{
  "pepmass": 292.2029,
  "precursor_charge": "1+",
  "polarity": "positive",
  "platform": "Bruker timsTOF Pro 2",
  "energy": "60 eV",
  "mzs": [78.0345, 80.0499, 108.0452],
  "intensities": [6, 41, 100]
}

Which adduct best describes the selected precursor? [M+H]+
Neutral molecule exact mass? 291.1947
Elemental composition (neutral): C16H25N3O2
What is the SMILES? C1CCCCCC1C(CN)C(=O)NCc1ccc[nH]c1=O
